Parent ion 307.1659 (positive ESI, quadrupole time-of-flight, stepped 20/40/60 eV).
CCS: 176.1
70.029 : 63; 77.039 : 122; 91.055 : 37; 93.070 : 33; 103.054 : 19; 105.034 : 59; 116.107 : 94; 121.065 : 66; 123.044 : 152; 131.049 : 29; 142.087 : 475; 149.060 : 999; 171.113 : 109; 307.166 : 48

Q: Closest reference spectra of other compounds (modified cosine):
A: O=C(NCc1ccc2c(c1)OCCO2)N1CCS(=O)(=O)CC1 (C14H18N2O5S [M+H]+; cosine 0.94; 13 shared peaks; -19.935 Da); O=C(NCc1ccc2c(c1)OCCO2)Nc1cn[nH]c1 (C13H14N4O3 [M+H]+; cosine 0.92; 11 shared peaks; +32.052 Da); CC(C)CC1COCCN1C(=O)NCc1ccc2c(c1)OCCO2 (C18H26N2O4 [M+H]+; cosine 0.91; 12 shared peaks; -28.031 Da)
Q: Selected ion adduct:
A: [M+H]+
Q: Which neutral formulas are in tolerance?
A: C16H28ClFS (+0.6 ppm), C16H22N2O4 (+2.2 ppm), C11H20F2N6O2 (-9.7 ppm); 24 CHNOPSFCl formulas within 10 ppm
Q: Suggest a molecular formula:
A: C16H22N2O4
Q: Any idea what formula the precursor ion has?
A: C16H23N2O4+
Q: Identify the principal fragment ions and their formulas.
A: 171.113 C8H15N2O2+, 149.060 C9H9O2+, 142.087 C7H12NO2+, 123.044 C7H7O2+, 121.065 C8H9O+, 116.107 C6H14NO+, 77.039 C6H5+, 70.029 C3H4NO+
Q: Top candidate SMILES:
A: CCC1CN(C(=O)NCc2ccc3c(c2)OCCO3)CCO1
